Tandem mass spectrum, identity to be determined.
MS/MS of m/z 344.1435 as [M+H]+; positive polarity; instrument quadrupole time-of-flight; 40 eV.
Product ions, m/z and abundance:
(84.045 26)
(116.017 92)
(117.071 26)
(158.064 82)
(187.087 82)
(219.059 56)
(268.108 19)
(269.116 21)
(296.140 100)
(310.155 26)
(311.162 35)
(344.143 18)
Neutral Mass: 343.1354
Precursor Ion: C18H22N3O2S+
Fragments: 187.087 C11H11N2O+; 158.064 C7H12NOS+; 116.017 C4H6NOS+
Formula: C18H21N3O2S
Rdbe: 10
Groups: lactam; thioether; benzene ring; pyrimidine
Smiles: Cc1c(-c2ccccc2)[nH]c(SC2CCN(C(C)C)C2=O)nc1=O
